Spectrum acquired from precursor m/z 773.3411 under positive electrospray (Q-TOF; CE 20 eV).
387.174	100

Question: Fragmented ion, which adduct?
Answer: [2M+H]+
Question: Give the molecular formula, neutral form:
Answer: C21H26N2O3S
Question: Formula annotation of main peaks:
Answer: 387.174 C21H27N2O3S+
